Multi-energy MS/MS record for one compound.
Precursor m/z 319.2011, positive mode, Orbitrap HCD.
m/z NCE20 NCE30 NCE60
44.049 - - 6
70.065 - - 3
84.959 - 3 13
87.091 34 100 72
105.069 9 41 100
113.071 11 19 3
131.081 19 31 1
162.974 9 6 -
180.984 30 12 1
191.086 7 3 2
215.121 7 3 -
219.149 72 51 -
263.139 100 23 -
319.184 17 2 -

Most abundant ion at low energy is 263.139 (C14H19N2O3+); at high energy it is 105.069 (C8H9+).
Precursor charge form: [M+H]+. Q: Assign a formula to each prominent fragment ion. 263.139 C14H19N2O3+, 219.149 C13H19N2O+, 131.081 C5H11N2O2+, 113.071 C5H9N2O+, 105.069 C8H9+, 87.091 C4H11N2+. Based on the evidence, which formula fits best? C18H26N2O3. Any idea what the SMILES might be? Cc1ccccc1CC(=O)N1CCN(C(=O)OC(C)(C)C)CC1.
